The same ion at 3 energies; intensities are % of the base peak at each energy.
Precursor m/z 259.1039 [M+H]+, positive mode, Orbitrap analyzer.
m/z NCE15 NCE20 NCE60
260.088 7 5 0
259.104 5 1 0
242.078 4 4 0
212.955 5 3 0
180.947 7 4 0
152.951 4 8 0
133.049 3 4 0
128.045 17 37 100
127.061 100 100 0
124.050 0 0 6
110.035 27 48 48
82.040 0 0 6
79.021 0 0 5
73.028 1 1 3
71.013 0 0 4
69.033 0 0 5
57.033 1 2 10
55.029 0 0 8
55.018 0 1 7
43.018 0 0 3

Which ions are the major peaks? 127.061 C4H7N4O+, 110.035 C4H4N3O+. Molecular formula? C9H14N4O5. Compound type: Nucleosides, nucleotides, and analogues > Imidazole ribonucleosides and ribonucleotides. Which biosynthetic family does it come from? Carbohydrates / Nucleosides. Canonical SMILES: NC(=O)c1ncn(C2OC(CO)C(O)C2O)c1N. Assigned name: Acadesine. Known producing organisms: Neurospora crassa.
